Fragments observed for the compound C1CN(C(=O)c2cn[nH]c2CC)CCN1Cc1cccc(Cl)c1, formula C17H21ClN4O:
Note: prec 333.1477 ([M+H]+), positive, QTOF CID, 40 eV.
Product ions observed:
85.0770,4 [C4H9N2+]; 95.0612,5 [C5H7N2+]; 123.0561,100 [C6H7N2O+]; 125.0159,22 [C7H6Cl+]; 211.1005,19 [C11H16ClN2+]
Collision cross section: 186.5
